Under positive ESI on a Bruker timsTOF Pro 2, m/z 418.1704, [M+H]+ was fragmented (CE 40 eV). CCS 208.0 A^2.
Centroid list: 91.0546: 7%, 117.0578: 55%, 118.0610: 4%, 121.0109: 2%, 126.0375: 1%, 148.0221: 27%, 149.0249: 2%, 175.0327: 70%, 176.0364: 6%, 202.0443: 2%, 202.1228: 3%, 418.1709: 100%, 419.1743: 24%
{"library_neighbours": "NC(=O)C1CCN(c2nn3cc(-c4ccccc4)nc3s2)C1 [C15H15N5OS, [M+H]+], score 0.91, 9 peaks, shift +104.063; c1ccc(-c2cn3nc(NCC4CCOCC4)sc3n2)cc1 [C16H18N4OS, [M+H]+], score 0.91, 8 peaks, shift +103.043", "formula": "C23H23N5OS", "smiles": "O=C(NCc1ccccc1)C1CCN(c2nn3cc(-c4ccccc4)nc3s2)CC1"}
